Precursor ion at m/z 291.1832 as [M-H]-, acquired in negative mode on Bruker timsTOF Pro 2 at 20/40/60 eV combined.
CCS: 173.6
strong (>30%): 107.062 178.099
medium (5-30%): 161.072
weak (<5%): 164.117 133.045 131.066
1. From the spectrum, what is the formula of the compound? C15H24N4O2
2. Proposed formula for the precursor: C15H23N4O2-
3. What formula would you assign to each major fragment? 178.099 C9H12N3O-; 161.072 C9H9N2O-; 107.062 C6H7N2-
4. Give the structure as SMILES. Cc1ccc(NC(=O)CCNC(=O)NC(C)C(C)C)nc1
5. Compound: 3-{[(3-methylbutan-2-yl)carbamoyl]amino}-N-(5-methylpyridin-2-yl)propanamide
